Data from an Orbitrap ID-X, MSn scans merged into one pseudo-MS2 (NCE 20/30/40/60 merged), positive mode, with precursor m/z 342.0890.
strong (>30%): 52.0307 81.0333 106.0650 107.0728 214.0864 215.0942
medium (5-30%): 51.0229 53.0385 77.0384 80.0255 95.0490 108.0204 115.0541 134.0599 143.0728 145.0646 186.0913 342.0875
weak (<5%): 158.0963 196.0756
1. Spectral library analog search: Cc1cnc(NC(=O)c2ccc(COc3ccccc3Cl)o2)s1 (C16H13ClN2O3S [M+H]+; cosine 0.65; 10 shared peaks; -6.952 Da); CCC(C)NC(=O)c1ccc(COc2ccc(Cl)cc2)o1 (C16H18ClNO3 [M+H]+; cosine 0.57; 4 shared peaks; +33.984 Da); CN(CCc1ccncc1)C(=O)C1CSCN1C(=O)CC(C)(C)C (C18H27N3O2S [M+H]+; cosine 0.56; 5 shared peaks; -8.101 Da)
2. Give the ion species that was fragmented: [M+H]+
3. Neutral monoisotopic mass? 341.0819
4. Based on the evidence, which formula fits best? C19H16ClNO3
5. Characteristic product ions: 77.0384 = phenyl
6. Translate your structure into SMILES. CN(C(=O)c1ccc(COc2ccccc2Cl)o1)c1ccccc1
